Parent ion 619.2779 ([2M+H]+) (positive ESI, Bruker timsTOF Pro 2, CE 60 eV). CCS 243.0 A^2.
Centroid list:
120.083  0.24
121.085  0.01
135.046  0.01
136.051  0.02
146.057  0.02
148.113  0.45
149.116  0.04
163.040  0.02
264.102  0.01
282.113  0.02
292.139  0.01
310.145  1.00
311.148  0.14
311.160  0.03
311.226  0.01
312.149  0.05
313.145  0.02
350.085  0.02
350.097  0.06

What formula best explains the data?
C19H19NO3
Parent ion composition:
C38H39N2O6+
Product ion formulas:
310.145 C19H20NO3+, 148.113 C10H14N+, 120.083 C8H10N+
Candidate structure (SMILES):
Cc1ccc2c(c1)N(C(=O)Cc1ccc(C(=O)O)cc1)CCC2
Identify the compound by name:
4-[2-(7-methyl-1,2,3,4-tetrahydroquinolin-1-yl)-2-oxoethyl]benzoic acid
